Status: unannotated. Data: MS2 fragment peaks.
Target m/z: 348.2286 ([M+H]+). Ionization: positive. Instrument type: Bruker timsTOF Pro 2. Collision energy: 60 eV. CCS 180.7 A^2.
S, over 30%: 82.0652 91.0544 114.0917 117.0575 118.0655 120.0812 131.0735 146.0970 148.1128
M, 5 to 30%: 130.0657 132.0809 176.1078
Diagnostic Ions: 91.0544 = benzyl/tropylium
Formula: C19H29N3O3
Rdbe: 7
Smiles: COCC1(C(=O)N(C)Cc2ccccc2N2CCOCC2)CCCN1
